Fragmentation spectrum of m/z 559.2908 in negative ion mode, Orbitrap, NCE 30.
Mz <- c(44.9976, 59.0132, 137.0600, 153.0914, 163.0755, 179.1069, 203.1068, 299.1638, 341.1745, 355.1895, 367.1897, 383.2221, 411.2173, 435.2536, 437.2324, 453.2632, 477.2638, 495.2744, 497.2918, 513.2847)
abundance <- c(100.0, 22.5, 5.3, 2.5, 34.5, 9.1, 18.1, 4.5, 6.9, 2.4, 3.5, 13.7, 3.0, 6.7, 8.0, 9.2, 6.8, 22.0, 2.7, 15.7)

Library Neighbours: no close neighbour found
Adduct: [M+HCOO]-
Formula: C30H42O7
Fragments: 513.2847 C30H41O7-; 495.2744 C30H39O6-; 383.2221 C24H31O4-; 203.1068 C13H15O2-; 163.0755 C10H11O2-
Neutral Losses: CH2O2 (formic acid from the adduct) to 513.2847
Class: Lipids and lipid-like molecules / Steroids and steroid derivatives
Np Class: Terpenoids / Triterpenoids / Cucurbitane triterpenoids
Smiles: CC(C)(O)C=CC(=O)C(C)(O)C1C(O)CC2(C)C3CC=C4C(C=C(O)C(=O)C4(C)C)C3(C)C(=O)CC12C
Name: Cucurbitacin I
Main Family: Cucurbitaceae
